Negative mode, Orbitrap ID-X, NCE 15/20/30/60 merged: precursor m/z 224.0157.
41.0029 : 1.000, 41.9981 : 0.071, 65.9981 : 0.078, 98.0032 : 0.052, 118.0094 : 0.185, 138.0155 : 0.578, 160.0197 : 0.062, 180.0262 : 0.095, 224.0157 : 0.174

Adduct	[M-H]-
Candidate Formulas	C5H6ClF2N5O (+0.4 ppm), C8H7F4NS (-2.5 ppm), C10H5F2NO3 (-3.4 ppm), C5H8FN3O4S (+4.5 ppm); 9 CHNOPSFCl formulas within 5 ppm
Formula	C10H5F2NO3
Fragments	180.0262 C9H4F2NO-; 160.0197 C9H3FNO-; 65.9981 C3NO-
Neutral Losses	CO2 (carbon dioxide) to 180.0262
Smiles	O=C(O)c1cc(-c2cc(F)ccc2F)no1
